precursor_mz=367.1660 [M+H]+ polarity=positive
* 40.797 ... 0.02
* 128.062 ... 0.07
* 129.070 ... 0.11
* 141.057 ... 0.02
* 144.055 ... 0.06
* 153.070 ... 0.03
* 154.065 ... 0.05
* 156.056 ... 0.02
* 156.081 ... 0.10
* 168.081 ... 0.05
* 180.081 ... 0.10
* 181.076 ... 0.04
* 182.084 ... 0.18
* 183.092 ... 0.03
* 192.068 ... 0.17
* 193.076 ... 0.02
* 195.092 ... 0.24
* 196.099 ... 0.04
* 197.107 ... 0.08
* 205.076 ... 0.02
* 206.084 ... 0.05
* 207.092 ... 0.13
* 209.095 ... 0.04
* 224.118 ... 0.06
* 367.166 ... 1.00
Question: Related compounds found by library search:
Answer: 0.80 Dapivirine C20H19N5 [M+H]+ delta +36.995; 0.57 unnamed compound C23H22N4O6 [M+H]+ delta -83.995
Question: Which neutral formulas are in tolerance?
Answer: C18H23FN2O5 (-1.0 ppm), C22H18N6 (-1.6 ppm), C19H27FN2S2 (-3.4 ppm), C8H25Cl2FN10O (+3.6 ppm); 40 CHNOPSFCl formulas within 5 ppm
Question: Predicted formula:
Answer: C22H18N6
Question: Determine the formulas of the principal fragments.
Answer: 224.118 C14H14N3+, 207.092 C14H11N2+, 206.084 C14H10N2+, 182.084 C12H10N2+, 156.081 C11H10N+, 154.065 C11H8N+, 129.070 C10H9+, 128.062 C10H8+
Question: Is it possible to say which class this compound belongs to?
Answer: Benzene and substituted derivatives / Benzonitriles
Question: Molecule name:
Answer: Rilpivirine
Question: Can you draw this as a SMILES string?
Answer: Cc1cc(C=CC#N)cc(C)c1Nc1ccnc(Nc2ccc(C#N)cc2)n1
Question: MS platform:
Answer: Orbitrap ID-X
Question: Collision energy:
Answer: merged NCE 20/60
